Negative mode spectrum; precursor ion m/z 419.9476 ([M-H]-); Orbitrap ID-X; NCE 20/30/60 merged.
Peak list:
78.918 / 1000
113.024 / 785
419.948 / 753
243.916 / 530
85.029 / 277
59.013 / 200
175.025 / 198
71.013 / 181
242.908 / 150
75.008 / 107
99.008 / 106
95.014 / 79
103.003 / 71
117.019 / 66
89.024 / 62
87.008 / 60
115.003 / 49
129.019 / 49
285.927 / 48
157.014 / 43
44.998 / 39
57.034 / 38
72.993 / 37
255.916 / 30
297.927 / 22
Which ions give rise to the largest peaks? 243.916 C8H4BrClNO-; 175.025 C6H7O6-; 113.024 C5H5O3-; 85.029 C4H5O2-; 78.918 Br-; 75.008 C2H3O3-; 71.013 C3H3O2-; 59.013 C2H3O2-. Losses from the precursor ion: C6H8O6 (an anhydro-hexuronic acid) to 243.916. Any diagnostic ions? 175.025 = glucuronate minus water, 113.024 = hexuronic-acid or hexose ring fragment, 78.918 = bromide, 59.013 = acetate or sugar cross-ring ion. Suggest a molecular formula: C14H13BrClNO7. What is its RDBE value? 8. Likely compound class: Organic oxygen compounds > Organooxygen compounds > Carbohydrates and carbohydrate conjugates. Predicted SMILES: O=C(O)C1OC(Oc2c[nH]c3ccc(Br)c(Cl)c23)C(O)C(O)C1O.
